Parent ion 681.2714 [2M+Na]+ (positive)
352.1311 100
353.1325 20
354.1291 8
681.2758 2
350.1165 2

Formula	C14H23N3O4S
Instrument	Bruker timsTOF Pro 2
Collision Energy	20 eV
Ccs	248.5
